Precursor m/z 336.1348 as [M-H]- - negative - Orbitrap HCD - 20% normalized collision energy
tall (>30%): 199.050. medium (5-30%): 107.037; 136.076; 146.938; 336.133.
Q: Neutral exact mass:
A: 337.1426
Q: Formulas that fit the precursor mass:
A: C9H17F2N9O3 (-0.5 ppm), C19H19N3O3 (-1.7 ppm), C11H21ClFN7O2 (-2.5 ppm), C12H19N9OS (-3.7 ppm); 25 CHNOPSFCl formulas within 5 ppm
Q: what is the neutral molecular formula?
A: C19H19N3O3
Q: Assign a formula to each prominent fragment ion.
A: 199.050 C11H7N2O2-, 136.076 C8H10NO-, 107.037 C6H5NO-
Q: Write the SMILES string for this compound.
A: CCOc1ccc(NC(=O)NCc2ccnc(-c3ccco3)c2)cc1
